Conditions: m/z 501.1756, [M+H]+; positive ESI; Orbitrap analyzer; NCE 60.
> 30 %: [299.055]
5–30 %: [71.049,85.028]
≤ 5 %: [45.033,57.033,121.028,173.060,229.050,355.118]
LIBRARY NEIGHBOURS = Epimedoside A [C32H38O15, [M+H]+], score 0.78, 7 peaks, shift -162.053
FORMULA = C26H28O10
PRECURSOR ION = C26H29O10+
FRAGMENTS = 299.055 C16H11O6+, 85.028 C4H5O2+, 71.049 C4H7O+
NP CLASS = Shikimates and Phenylpropanoids > Flavonoids > Flavonols
SMILES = OC1C(C)OC(Oc2c(-c3ccc(O)cc3)oc3c(CC=C(C)C)c(O)cc(O)c3c2=O)C(O)C1O
NAME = Baohuoside II
MAIN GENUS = Epimedium
